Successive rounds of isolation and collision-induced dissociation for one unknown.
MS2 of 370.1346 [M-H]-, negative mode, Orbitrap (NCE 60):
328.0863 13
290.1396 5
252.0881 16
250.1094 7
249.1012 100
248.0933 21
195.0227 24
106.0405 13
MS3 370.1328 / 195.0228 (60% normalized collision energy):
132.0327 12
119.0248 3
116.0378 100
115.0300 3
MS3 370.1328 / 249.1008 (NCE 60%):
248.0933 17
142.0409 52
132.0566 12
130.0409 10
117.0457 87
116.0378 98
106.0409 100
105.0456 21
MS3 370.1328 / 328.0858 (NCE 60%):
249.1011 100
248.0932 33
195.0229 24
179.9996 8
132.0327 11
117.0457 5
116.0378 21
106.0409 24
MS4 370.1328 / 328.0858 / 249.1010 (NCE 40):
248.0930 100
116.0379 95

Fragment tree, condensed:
C18H20N5O2S-, minus C4H9O2S gives C14H11N5-
C18H20N5O2S-, minus C3H6 gives C15H14N5O2S-, minus CH3O2S gives C14H11N5-
Proposed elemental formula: C18H21N5O2S. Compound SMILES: Cc1ncc(-c2ccnc(Nc3ccc(S(C)(=O)=O)cc3)n2)n1C(C)C.
